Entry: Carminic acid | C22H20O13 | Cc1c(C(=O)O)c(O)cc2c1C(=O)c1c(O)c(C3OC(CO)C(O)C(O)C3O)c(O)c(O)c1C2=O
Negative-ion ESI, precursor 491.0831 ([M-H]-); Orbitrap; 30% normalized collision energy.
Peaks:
447.0937 = 999, 327.0511 = 981, 357.0617 = 959, 491.0836 = 265, 299.0563 = 152, 429.0828 = 104, 285.0406 = 63, 151.0038 = 54, 369.0620 = 43, 298.0486 = 39, 339.0512 = 34, 387.0712 = 23
